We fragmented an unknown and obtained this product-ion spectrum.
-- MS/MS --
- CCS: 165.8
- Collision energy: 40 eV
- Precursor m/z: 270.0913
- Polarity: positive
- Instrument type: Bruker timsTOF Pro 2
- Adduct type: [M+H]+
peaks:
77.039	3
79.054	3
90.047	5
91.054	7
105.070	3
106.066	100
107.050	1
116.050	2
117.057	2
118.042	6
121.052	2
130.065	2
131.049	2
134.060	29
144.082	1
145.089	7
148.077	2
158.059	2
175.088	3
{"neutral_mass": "269.0834", "precursor_ion": "C11H16N3O3S+", "fragments": "145.089 C10H11N+; 134.060 C8H8NO+; 106.066 C7H8N+; 91.054 C7H7+; 90.047 C7H6+; 79.054 C6H7+", "formula": "C11H15N3O3S", "groups": "amide; sulfonamide; benzene ring", "smiles": "c1(C(N)=O)ccc(CN(C2CC2)S(N)(=O)=O)cc1"}
